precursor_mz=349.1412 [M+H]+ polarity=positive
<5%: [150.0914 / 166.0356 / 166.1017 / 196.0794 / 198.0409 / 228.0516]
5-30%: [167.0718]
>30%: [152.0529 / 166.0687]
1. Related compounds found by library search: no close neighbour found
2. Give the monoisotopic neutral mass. 348.1330
3. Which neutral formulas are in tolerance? C12H22Cl2N8 (-1.5 ppm), C10H17F5N6O2 (+1.7 ppm), C18H24N2OS2 (+2.6 ppm), C16H26FO3PS (+4.3 ppm); 45 CHNOPSFCl formulas within 5 ppm
4. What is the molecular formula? C18H24N2OS2
5. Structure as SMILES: CN(C)c1ccc(SCOCSc2ccc(N(C)C)cc2)cc1
6. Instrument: Orbitrap ID-X
7. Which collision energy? NCE 20
